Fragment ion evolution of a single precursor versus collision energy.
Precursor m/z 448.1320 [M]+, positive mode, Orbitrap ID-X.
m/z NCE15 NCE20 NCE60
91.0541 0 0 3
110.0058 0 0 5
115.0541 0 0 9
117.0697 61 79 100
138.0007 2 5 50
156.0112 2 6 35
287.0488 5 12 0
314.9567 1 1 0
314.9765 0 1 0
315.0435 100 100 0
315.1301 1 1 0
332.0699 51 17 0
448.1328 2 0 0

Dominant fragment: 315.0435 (C15H11N2O4S+) at low energy, 117.0697 (C9H9+) at high energy.
fragments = 332.0699 C15H14N3O4S+; 315.0435 C15H11N2O4S+; 156.0112 C6H6NO2S+; 138.0007 C6H4NOS+; 117.0697 C9H9+
formula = C24H22N3O4S+
smiles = COc1ccccc1N1C(=O)C2SC=CC2=[N+](CC(=O)NC2CCc3ccccc32)C1=O
